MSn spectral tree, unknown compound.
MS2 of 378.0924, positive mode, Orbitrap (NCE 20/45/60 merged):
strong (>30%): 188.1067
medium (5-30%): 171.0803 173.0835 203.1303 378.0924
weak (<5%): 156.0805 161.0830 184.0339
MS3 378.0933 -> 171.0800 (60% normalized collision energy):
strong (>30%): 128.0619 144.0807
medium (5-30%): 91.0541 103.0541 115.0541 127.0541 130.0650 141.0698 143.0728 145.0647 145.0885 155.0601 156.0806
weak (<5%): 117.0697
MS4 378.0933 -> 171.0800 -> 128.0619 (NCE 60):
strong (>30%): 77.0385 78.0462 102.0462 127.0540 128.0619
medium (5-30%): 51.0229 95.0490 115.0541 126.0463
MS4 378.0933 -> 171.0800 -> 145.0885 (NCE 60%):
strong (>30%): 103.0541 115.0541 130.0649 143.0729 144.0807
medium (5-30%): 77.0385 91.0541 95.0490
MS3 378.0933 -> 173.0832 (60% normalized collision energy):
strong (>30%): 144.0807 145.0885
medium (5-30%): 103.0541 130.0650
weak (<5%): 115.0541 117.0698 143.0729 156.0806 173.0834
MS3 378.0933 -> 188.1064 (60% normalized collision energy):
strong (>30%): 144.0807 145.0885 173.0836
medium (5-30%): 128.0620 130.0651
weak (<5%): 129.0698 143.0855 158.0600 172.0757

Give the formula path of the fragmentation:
C19H21ClNO3S+ -(C7H10ClNO2S)-> C12H11O+ -(C2H3O)-> C10H8+
C19H21ClNO3S+ -(C7H7ClO2S)-> C12H14NO+
adduct	[M+H]+
formula	C19H20ClNO3S
smiles	CC1=CC(C)(C)N(S(=O)(=O)c2ccc(Cl)cc2)c2c(OC)cccc21
